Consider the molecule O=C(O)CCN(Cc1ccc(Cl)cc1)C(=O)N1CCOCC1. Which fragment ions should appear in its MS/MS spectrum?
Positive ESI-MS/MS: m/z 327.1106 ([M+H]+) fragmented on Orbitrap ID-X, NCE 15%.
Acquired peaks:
125.015	100
212.084	31
185.092	15
88.076	12
327.111	11
196.053	7
86.060	6
114.055	6
201.088	4
154.042	2
